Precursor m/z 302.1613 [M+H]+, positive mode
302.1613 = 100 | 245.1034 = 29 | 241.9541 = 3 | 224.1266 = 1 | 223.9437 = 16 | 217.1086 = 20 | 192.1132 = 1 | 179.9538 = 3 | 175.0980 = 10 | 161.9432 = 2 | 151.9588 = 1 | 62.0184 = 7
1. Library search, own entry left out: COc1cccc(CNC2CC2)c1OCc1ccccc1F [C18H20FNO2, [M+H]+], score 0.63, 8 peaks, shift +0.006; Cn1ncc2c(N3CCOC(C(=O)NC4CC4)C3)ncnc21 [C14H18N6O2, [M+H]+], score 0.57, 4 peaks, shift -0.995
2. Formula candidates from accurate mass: C15H19N5O2 (+0.5 ppm), C15H27NOS2 (+2.0 ppm), C12H23ClF3N3 (+2.5 ppm), C9H25Cl2N7 (-2.7 ppm), C12H20FN5O3 (-3.3 ppm); 12 CHNOPSFCl formulas within 5 ppm
3. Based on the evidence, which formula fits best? C15H19N5O2
4. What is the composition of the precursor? C15H20N5O2+
5. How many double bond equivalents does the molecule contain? 9
6. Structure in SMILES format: Cn1c(N2CCOC(C(=O)NC3CC3)C2)nc2cccnc21
7. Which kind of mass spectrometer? Orbitrap ID-X
8. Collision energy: NCE 20
